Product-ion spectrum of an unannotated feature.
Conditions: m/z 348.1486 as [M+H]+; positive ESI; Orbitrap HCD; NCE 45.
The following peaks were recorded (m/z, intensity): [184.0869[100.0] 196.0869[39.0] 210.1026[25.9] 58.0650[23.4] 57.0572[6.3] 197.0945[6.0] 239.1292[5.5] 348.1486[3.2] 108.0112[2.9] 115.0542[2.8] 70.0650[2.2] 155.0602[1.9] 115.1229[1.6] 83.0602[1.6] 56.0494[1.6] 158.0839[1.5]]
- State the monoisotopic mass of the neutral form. 347.1416
- Write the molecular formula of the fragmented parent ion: C16H22N5O2S+
- Annotate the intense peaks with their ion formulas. 239.1292 C14H15N4+, 210.1026 C13H12N3+, 197.0945 C12H11N3+, 196.0869 C12H10N3+, 184.0869 C11H10N3+, 58.0650 C3H8N+, 57.0572 C3H7N+
- formula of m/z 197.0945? C12H11N3+
- Precursor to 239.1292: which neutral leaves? C2H7NO2S
- Formula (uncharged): C16H21N5O2S
- In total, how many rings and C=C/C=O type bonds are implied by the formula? 9
- Which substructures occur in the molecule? aniline nitrogen, sulfonamide, benzene ring
- Structure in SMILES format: CN(C)S(=O)(=O)N(C)C1CN(c2ccc(-c3ccccc3)nn2)C1
